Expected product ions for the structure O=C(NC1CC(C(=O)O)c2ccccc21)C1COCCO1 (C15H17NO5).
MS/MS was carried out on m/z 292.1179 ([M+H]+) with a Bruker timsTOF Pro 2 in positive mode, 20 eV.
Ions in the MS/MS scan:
87.045(8) "C4H7O2+"
115.055(30) "C9H7+"
117.071(9) "C9H9+"
132.066(49) "C5H10NO3+"
133.065(68) "C9H9O+"
143.050(4) "C10H7O+"
161.060(100) "C10H9O2+"
246.113(21) "C14H16NO3+"
